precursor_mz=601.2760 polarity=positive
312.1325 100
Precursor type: [2M+Na]+. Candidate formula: C15H19N3O3. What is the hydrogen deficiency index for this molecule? 8. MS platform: Bruker timsTOF Pro 2. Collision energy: 40 eV. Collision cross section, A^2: 236.5.
